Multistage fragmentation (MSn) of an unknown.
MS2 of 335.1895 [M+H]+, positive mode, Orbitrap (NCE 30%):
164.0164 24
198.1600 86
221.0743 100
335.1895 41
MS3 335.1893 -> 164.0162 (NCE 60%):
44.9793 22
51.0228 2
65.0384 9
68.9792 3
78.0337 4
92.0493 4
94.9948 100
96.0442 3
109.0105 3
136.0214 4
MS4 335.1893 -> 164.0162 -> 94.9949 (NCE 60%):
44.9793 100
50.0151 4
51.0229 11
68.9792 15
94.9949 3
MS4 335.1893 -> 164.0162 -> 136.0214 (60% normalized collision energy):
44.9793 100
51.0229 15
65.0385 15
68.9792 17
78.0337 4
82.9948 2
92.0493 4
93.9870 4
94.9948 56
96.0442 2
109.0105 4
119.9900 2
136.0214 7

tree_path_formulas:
C17H27N4OS+ -(C9H21N3)-> C8H6NOS+ -(CO)-> C7H6NS+
Elemental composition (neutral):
C17H26N4OS
Structure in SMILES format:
CCN1CCN(CCCNC(=O)c2cc3sccc3n2C)CC1
